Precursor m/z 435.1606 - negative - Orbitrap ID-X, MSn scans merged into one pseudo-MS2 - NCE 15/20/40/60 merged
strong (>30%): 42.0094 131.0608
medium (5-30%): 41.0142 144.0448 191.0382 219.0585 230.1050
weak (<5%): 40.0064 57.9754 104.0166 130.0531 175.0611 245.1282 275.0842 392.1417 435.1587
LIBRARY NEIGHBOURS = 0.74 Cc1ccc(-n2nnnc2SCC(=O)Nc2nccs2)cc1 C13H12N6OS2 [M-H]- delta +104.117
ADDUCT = [M-H]-
FORMULA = C22H24N6O2S
CLASS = Organoheterocyclic compounds > Azoles > Tetrazoles
SMILES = COc1ccc2c(CCNC(=O)C(C)Sc3nnnn3-c3cccc(C)c3)c[nH]c2c1
